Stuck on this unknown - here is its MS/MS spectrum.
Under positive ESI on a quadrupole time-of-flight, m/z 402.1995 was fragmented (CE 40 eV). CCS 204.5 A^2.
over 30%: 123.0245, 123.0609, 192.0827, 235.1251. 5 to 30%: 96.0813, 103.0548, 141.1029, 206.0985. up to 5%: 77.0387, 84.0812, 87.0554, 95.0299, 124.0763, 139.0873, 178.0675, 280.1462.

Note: [M+H]+ assumed; M = 402.1995 - 1.0073 = 401.1922 Da.
Taking C22H25F2N3O2 from the 84 candidates at 10 ppm (+1.8 ppm error, RDBE 11).
Identify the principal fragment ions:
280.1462 C14H19FN3O2+, loss of C8H7F
141.1029 C7H13N2O+, loss of C15H13F2NO
123.0609 C8H8F+, loss of C14H18FN3O2
123.0245 C7H4FO+, loss of C15H22FN3O
96.0813 C6H10N+, loss of C16H16F2N2O2
Give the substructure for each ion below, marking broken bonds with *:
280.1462 *NC(=O)CN1CCC(NC(=O)c2ccc(F)cc2)CC1
123.0609 *C(C)c1ccc(F)cc1
123.0245 *C(=O)c1ccc(F)cc1
96.0813 *CN1CCC(*)CC1
Verdict: c1(F)ccc(C(C)NC(=O)CN2CCC(NC(=O)c3ccc(F)cc3)CC2)cc1 (formula C22H25F2N3O2).
